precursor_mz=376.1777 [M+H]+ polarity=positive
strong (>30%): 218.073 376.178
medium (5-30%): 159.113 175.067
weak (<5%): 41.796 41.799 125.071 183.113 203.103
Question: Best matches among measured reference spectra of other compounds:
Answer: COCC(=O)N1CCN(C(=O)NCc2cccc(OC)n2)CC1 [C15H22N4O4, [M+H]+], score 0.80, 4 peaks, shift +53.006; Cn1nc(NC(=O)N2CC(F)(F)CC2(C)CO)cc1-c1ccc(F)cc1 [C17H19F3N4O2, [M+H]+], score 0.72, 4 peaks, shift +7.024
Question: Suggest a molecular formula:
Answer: C18H22FN5O3
Question: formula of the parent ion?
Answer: C18H23FN5O3+
Question: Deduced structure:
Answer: COCC(=O)N1CCN(C(=O)NCc2ccc(-n3ccnc3)c(F)c2)CC1
Question: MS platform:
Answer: Orbitrap ID-X
Question: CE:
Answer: NCE 20
